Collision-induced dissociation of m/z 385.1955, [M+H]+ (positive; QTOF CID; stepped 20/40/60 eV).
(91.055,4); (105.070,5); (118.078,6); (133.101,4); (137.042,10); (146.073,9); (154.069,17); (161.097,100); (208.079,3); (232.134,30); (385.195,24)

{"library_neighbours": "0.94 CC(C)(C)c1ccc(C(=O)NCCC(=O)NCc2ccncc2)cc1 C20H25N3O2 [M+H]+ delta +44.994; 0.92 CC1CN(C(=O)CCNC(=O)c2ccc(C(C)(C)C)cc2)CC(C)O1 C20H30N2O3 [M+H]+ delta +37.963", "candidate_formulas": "C19H26F6O (-1.5 ppm), C22H25F5 (+1.5 ppm), C22H28N2O2S (+2.8 ppm), C19H32ClF3S (+4.4 ppm), C13H27F2N6O3P (+8.3 ppm); 79 CHNOPSFCl formulas within 10 ppm", "formula": "C22H28N2O2S", "precursor_ion": "C22H29N2O2S+", "fragments": "232.134 C14H18NO2+, 161.097 C11H13O+, 154.069 C8H12NS+", "groups": "amide, benzene ring, pyrrolidine, thiophene", "smiles": "CC(C)(C)c1ccc(C(=O)NCCC(=O)N2CCCC2c2cccs2)cc1"}
